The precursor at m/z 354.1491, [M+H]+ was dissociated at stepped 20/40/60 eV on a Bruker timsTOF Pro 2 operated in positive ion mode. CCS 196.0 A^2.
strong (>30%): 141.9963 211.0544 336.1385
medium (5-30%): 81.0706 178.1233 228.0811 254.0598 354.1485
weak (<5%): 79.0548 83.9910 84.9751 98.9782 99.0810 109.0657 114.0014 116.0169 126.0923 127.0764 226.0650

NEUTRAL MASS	353.1409
FRAGMENTS	336.1385 C16H22N3O3S+, 211.0544 C9H11N2O2S+, 141.9963 C5H4NO2S+
FORMULA	C16H23N3O4S
GROUPS	amide; alcohol; methoxy
SMILES	COc1cc(C(=O)NC2CC(NC(=O)C3CCCCC3O)C2)sn1
